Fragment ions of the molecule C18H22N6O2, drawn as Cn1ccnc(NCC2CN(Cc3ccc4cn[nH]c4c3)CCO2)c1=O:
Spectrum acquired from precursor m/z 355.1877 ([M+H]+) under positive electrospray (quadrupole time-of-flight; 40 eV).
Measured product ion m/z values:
Tall (above 30% of base peak)	131.061 [C8H7N2+],225.135 [C10H17N4O2+]
Medium (5-30%)	138.067 [C6H8N3O+],164.083 [C8H10N3O+]
Short (below 5%)	77.039 [C6H5+],100.076 [C5H10NO+],111.056 [C5H7N2O+],126.066 [C5H8N3O+],182.094 [C8H12N3O2+]
